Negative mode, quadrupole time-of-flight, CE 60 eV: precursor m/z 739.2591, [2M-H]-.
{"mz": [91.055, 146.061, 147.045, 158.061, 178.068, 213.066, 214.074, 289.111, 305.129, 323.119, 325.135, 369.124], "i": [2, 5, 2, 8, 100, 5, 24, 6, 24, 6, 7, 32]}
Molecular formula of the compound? C20H19FN2O4. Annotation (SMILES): O=C(NC(Cc1ccccc1)C(=O)O)c1cc(N2CCCC2=O)ccc1F.
